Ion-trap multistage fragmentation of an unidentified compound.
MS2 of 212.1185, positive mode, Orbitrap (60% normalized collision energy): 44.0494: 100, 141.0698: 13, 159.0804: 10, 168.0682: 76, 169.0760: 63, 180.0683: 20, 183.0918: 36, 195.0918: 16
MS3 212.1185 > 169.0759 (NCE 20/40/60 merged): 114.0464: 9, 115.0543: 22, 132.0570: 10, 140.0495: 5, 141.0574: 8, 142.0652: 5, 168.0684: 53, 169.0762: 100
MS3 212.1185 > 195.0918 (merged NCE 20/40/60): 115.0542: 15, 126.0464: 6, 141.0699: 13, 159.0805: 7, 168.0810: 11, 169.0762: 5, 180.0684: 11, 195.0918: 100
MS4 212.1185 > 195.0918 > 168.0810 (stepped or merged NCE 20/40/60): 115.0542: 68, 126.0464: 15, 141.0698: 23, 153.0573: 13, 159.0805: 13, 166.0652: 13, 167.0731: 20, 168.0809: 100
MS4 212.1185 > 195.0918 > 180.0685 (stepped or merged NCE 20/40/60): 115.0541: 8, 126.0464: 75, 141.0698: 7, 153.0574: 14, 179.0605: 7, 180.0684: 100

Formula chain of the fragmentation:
C13H14N3+ -(C2H5N)-> C11H9N2+
C13H14N3+ -(H3N)-> C13H11N2+ -(CHN)-> C12H10N+
C13H14N3+ -(H3N)-> C13H11N2+ -(CH3)-> C12H8N2+
Question: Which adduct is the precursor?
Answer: [M+H]+
Question: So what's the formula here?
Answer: C13H13N3
Question: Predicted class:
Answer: Organoheterocyclic compounds / Benzazepines
Question: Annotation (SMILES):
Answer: c1cnc2cc3c(cc2n1)C1CNCC3C1
Question: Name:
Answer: Varenicline
